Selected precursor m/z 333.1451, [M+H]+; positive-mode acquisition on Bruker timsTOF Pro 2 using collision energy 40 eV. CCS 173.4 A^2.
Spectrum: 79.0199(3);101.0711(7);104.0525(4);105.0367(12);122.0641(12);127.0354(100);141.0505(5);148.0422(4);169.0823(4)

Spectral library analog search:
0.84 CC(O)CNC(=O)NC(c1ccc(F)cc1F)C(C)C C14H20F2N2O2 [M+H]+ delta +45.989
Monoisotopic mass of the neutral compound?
332.1370
Molecular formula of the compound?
C15H22F2N2O2S
Main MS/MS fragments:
169.0823 C10H11F2+; 148.0422 C5H10NO2S+; 127.0354 C7H5F2+; 122.0641 C4H12NOS+; 105.0367 C4H9OS+; 104.0525 C4H10NS+; 101.0711 C4H9N2O+
Equivalents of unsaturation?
5
In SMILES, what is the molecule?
CC(CS(C)=O)NC(=O)NC(c1ccc(F)cc1F)C(C)C
